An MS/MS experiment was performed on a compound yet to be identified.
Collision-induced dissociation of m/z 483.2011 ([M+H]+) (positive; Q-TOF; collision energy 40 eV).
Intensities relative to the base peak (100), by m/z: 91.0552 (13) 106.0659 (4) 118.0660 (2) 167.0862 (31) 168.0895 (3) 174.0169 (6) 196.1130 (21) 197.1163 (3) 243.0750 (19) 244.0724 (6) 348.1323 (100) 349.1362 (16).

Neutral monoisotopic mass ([M+H]+): 483.2011 - 1.0073 = 482.1938 Da
Accurate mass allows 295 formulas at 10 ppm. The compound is C26H25F3N4O2 (+1.8 ppm, 15 rings plus double bonds).
Main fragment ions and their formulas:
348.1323 C18H17F3N3O+, loss of C8H9NO
243.0750 C11H10F3N2O+, loss of C15H16N2O
174.0169 C7H3F3NO+, loss of C19H23N3O
For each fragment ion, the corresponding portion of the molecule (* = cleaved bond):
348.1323 *C(c1ccccc1)N1CCN(C(=O)c2cccnc2C(F)(F)F)CC1
243.0750 *CCN(CC*)C(=O)c1cccnc1C(F)(F)F
174.0169 *C(=O)c1cccnc1C(F)(F)F
Answer: N-benzyl-2-phenyl-2-{4-[2-(trifluoromethyl)pyridine-3-carbonyl]piperazin-1-yl}acetamide; C26H25F3N4O2; O=C(NCc1ccccc1)C(c1ccccc1)N1CCN(C(=O)c2cccnc2C(F)(F)F)CC1
